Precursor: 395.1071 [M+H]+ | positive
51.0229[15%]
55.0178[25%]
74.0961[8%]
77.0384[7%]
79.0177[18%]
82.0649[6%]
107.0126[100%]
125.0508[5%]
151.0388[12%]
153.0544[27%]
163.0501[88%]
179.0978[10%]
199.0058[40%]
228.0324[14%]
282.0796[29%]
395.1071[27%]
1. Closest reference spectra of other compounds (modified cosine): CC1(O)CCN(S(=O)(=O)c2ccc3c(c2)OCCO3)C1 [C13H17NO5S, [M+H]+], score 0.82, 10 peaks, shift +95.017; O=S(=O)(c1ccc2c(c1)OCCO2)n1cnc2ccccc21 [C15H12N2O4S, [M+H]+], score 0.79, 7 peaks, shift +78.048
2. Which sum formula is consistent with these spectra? C18H19FN2O5S
3. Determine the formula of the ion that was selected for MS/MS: C18H20FN2O5S+
4. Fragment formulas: 282.0796 C13H16NO4S+; 199.0058 C8H7O4S+; 107.0126 C6H3O2+; 79.0177 C5H3O+; 55.0178 C3H3O+
5. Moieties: sulfonamide; benzene ring; pyridine; pyrrolidine; aryl fluoride
6. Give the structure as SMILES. C(Oc1ccc(F)cn1)C1CCN(S(=O)(=O)c2ccc3c(c2)OCCO3)C1
7. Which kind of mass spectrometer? Orbitrap ID-X, MSn scans merged into one pseudo-MS2
8. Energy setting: stepped or merged NCE 20/30/40/60
